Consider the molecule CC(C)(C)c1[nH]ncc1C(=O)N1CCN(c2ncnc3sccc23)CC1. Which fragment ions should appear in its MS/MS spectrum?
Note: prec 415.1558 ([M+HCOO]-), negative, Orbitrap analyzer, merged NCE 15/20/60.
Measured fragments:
high: 369.1502,219.0702,150.0125 | mid: 123.0922,176.0282 | low: 192.1136,44.9977,164.0281
